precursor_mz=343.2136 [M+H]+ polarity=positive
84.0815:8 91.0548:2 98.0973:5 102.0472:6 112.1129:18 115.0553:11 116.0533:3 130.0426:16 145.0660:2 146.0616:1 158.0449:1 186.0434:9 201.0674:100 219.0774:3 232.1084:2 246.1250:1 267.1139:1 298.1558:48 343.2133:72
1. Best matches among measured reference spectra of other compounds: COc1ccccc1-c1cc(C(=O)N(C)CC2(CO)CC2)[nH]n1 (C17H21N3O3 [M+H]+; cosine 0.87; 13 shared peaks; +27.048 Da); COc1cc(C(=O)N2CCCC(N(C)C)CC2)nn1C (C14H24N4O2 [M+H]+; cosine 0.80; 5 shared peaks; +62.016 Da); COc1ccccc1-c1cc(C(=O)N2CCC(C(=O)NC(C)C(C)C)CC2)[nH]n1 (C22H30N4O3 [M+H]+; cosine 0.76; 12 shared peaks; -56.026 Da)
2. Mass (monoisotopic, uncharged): 342.2056
3. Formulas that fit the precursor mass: C12H26N10S (+0.2 ppm), C19H26N4O2 (+2.2 ppm), C11H31ClN8S (-5.2 ppm), C17H25F3N4 (+9.3 ppm); 33 CHNOPSFCl formulas within 10 ppm
4. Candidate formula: C19H26N4O2
5. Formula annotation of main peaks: 298.1558 C17H20N3O2+, 201.0674 C11H9N2O2+, 186.0434 C10H6N2O2+, 112.1129 C7H14N+, 84.0815 C5H10N+
6. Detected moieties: amide; methoxy; tertiary amine; benzene ring; pyrazole
7. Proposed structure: C1CCC1(CN(C)C(=O)c1cc(-c2ccccc2OC)n[nH]1)N(C)C
8. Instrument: Bruker timsTOF Pro 2
9. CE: 20/40/60 eV combined
10. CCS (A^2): 189.3
